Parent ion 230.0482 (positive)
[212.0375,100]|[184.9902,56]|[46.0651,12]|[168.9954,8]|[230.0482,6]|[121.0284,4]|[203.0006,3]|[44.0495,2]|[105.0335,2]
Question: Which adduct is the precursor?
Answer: [M+H]+
Question: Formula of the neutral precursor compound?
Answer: C9H11NO4S
Question: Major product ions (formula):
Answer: 212.0375 C9H10NO3S+; 184.9902 C7H5O4S+; 168.9954 C7H5O3S+; 121.0284 C7H5O2+; 46.0651 C2H8N+
Question: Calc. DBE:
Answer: 5
Question: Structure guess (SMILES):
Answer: CN(C)S(=O)(=O)c1ccccc1C(=O)O
Question: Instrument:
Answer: Orbitrap ID-X
Question: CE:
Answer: 20% (normalized)
